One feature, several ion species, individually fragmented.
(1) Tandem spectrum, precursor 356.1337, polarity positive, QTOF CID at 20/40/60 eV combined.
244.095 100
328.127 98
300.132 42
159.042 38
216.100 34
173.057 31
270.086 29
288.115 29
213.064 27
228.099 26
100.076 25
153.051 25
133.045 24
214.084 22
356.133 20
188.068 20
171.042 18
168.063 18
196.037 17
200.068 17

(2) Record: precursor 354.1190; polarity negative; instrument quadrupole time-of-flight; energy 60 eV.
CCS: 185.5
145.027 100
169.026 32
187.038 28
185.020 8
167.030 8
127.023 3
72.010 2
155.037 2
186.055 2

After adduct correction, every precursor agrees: 355.1264 from 356.1337 as [M+H]+, 355.1263 from 354.1190 as [M-H]-.
1. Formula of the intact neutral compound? C15H16F3N5O2
2. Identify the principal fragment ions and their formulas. from the [M+H]+ precursor, 244.095 C12H13F3NO+; 228.099 C12H13F3N+; 216.100 C11H13F3N+; 173.057 C9H8F3+; 159.042 C8H6F3+
3. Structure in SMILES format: CC1COC(c2cccc(C(F)(F)F)c2)CN1C(=O)Cn1cnnn1
